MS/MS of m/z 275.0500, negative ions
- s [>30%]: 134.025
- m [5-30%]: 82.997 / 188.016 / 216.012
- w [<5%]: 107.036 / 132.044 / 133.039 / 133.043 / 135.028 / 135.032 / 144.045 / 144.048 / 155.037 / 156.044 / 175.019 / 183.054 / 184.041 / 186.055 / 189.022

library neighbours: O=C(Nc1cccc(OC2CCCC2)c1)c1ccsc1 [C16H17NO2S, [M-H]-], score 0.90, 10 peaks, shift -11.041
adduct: [M-H]-
formula: C13H12N2O3S
precursor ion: C13H11N2O3S-
fragments: 216.012 C11H6NO2S-, 134.025 C7H4NO2-, 82.997 C4H3S-
smiles: c1(OCC(N)=O)cccc(NC(=O)c2ccsc2)c1
name: N-[3-(carbamoylmethoxy)phenyl]thiophene-3-carboxamide
instrument: Bruker timsTOF Pro 2
collision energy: 60 eV
ccs: 163.8
